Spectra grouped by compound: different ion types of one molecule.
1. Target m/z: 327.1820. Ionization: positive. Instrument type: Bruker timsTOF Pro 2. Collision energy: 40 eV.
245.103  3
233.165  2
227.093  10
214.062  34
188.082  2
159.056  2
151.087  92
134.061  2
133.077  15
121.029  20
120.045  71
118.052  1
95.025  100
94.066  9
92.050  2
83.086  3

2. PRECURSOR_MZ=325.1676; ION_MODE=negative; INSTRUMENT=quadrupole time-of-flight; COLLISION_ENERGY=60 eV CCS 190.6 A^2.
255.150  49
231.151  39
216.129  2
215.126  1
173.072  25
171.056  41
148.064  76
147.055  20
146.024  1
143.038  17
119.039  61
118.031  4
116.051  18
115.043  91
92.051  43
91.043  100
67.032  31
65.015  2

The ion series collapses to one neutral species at 326.1747 from 327.1820 as [M+H]+; 326.1749 from 325.1676 as [M-H]-.
Formula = C18H22N4O2
Fragments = from the [M-H]- precursor, 171.056 C10H7N2O-; 148.064 C8H8N2O-; 115.043 C8H5N-; 92.051 C6H6N-; 91.043 C6H5N-
Smiles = CN(C(=O)c1ccc(NC(=O)c2cc[nH]n2)cc1)C1CCCCC1
